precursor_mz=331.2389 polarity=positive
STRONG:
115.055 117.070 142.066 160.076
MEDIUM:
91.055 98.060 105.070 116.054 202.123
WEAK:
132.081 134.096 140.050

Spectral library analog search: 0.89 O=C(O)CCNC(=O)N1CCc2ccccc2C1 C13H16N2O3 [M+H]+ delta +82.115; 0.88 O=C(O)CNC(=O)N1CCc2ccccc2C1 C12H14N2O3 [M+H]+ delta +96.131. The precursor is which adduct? [M+H]+. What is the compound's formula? C20H30N2O2. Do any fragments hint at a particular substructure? 91.055 = benzyl/tropylium. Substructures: amide, secondary amine, benzene ring. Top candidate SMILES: CC1CC(NCCCC(=O)N2CCc3ccccc3C2)CC(C)O1. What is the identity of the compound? 4-[(2,6-dimethyloxan-4-yl)amino]-1-(1,2,3,4-tetrahydroisoquinolin-2-yl)butan-1-one. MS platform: Bruker timsTOF Pro 2. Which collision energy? 60 eV. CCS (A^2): 189.3.
